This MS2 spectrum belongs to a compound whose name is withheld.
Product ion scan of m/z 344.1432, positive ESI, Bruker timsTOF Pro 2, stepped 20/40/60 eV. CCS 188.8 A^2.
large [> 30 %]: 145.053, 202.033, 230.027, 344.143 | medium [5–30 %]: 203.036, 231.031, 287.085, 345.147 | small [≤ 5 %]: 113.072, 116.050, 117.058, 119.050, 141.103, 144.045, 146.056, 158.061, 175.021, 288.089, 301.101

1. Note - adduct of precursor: [M+H]+
2. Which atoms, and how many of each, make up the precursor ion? C18H22N3O2S+
3. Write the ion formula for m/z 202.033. C11H8NOS+
4. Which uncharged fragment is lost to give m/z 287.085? C3H7N
5. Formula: C18H21N3O2S
6. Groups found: amide, tertiary amine, benzene ring, thiazole
7. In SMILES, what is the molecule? CN1CCCN(C(=O)c2cnc(-c3ccc4c(c3)CCO4)s2)CC1
